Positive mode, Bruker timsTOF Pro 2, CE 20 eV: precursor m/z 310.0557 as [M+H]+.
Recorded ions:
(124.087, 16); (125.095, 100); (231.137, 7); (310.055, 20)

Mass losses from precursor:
Br (a bromine radical) to 231.137
What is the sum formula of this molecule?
C13H16BrN3O
Connectivity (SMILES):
CCc1nnc(COc2ccc(Br)cc2C)n1C
